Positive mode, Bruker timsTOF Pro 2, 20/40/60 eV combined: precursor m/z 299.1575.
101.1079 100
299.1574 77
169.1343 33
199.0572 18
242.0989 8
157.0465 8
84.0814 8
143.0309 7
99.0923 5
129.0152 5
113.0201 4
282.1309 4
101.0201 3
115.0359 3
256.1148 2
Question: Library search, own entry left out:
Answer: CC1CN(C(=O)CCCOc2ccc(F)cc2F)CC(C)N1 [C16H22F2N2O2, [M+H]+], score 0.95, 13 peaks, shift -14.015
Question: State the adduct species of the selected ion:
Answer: [M+H]+
Question: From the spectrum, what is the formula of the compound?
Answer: C15H20F2N2O2
Question: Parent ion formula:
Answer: C15H21F2N2O2+
Question: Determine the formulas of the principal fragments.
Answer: 199.0572 C10H9F2O2+, 169.1343 C9H17N2O+, 101.1079 C5H13N2+
Question: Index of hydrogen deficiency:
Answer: 6
Question: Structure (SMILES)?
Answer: CC1CN(C(=O)CCCOc2ccc(F)cc2F)CCN1
